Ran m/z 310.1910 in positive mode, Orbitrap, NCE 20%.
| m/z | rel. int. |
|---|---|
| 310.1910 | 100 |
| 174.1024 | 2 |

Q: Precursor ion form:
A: [M+H]+
Q: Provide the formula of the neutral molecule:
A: C19H23N3O
Q: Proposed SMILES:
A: C1C2CCC1C(CC(=O)Nc1ccc3nc(C)c(C)nc3c1)C2
